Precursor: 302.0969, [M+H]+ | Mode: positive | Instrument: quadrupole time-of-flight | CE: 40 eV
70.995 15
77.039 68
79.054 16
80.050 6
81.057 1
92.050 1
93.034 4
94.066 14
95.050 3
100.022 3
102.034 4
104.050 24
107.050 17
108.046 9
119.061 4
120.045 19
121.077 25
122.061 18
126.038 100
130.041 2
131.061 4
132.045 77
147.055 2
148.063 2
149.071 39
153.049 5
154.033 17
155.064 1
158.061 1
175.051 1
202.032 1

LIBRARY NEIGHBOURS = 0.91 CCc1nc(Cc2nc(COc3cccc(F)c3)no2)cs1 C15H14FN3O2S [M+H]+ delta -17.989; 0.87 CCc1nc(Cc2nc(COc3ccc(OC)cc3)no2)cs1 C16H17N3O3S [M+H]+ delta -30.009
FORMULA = C15H15N3O2S
DIAGNOSTIC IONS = 77.039 = phenyl
SMILES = CCc1nc(Cc2nc(COc3ccccc3)no2)cs1
